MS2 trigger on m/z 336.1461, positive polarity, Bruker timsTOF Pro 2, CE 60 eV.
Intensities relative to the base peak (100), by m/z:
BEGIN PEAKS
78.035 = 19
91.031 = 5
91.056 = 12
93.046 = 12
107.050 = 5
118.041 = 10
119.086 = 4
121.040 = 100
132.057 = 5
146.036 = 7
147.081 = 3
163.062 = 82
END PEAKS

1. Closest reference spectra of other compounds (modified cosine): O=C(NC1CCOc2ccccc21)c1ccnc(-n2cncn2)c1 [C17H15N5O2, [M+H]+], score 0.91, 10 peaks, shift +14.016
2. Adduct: [M+H]+
3. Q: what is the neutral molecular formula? C18H17N5O2
4. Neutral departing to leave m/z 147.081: C8H7N5O
5. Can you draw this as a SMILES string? C1(NC(=O)c2ccnc(-n3cncn3)c2)CCCOc2ccccc21
